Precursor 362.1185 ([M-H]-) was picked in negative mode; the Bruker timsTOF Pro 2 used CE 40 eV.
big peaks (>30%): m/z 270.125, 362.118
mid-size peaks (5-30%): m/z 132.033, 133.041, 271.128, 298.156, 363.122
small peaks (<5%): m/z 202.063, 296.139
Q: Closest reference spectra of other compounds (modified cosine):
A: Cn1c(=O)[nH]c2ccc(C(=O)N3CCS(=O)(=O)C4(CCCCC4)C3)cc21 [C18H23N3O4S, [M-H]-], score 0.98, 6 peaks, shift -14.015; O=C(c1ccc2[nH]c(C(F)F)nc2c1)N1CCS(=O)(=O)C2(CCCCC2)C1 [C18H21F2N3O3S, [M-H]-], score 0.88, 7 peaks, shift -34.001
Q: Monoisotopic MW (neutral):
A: 363.1253
Q: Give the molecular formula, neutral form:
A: C17H21N3O4S
Q: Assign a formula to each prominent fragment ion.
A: 298.156 C17H20N3O2-; 270.125 C15H16N3O2-; 202.063 C10H8N3O2-; 133.041 C7H5N2O-; 132.033 C7H4N2O-
Q: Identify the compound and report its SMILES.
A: O=C(c1ccc2[nH]c(=O)[nH]c2c1)N1CCS(=O)(=O)C2(CCCCC2)C1
